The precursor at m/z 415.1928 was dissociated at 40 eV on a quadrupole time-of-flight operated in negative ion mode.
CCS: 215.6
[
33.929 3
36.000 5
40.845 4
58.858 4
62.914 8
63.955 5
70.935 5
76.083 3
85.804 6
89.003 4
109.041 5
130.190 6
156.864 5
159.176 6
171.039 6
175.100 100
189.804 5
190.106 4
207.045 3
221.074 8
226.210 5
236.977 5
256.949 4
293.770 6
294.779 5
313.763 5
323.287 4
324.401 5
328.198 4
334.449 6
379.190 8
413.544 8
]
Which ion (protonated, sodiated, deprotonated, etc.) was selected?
[M-H]-
exact_mass_neutral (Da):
416.1994
Candidate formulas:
C20H28N6O2S (+1.5 ppm), C17H32ClF3N4S (+3.0 ppm), C23H30FN2O2P (-6.8 ppm); 117 CHNOPSFCl formulas within 10 ppm
Chemical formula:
C20H28N6O2S
Which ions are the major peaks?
221.074 C11H13N2OS-; 175.100 C9H11N4-
Compound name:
4-[({3-tert-butyl-[1,2,4]triazolo[4,3-b]pyridazin-6-yl}amino)methyl]-N-(2-methylpropyl)benzene-1-sulfonamide
Proposed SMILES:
CC(C)CNS(=O)(=O)c1ccc(CNc2ccc3nnc(C(C)(C)C)n3n2)cc1
